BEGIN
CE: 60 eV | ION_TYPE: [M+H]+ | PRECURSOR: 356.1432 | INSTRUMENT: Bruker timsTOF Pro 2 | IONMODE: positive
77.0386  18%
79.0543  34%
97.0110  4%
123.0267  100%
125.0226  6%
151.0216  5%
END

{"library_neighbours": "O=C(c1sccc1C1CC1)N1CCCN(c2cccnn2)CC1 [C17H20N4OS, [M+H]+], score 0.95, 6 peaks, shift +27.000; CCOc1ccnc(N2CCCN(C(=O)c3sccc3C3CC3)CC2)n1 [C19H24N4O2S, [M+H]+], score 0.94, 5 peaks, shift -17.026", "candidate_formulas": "C19H21N3O2S (+1.3 ppm), C9H19F2N9O2S (+2.5 ppm), C24H18FNO (-3.7 ppm), C11H19F6N3O3 (+8.1 ppm), C7H18F5N9S (+9.3 ppm); 72 CHNOPSFCl formulas within 10 ppm", "formula": "C19H21N3O2S", "fragments": "151.0216 C8H7OS+, 123.0267 C7H7S+, 97.0110 C5H5S+, 79.0543 C6H7+, 77.0386 C6H5+", "groups": "amide; pyridine; piperidine; thiophene", "smiles": "c1(NC(=O)C2CCN(C(=O)c3sccc3C3CC3)CC2)ccccn1", "name": "1-(3-cyclopropylthiophene-2-carbonyl)-N-(pyridin-2-yl)piperidine-4-carboxamide"}
